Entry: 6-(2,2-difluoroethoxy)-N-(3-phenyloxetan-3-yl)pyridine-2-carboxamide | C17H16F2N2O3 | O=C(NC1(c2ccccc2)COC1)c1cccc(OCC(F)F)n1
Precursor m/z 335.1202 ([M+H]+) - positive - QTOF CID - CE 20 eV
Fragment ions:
```text
335.1206 | 100 C17H17F2N2O3+,
132.0814 | 90,
203.0634 | 86 C8H9F2N2O2+,
133.0653 | 75 C9H9O+,
186.0369 | 60 C8H6F2NO2+,
158.0418 | 51 C7H6F2NO+,
317.1099 | 36 C17H15F2N2O2+,
185.0528 | 30 C8H7F2N2O+
```
CCS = 168.4
